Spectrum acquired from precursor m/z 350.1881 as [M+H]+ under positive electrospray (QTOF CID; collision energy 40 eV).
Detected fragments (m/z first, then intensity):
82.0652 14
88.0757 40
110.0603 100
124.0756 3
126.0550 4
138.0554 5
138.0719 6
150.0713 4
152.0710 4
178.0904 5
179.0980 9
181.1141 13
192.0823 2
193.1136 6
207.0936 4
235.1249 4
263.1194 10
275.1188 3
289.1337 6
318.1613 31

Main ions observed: 318.1613 C17H21FN3O2+; 181.1141 C10H14FN2+; 110.0603 C6H8NO+; 88.0757 C4H10NO+; 82.0652 C5H8N+. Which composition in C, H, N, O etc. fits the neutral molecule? C18H24FN3O3. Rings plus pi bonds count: 8. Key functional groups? amide, lactam, methoxy, aniline nitrogen, benzene ring, piperazine, aryl fluoride. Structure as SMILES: C(COC)N1CC(C(=O)N2CCN(c3ccc(F)cc3)CC2)CC1=O.
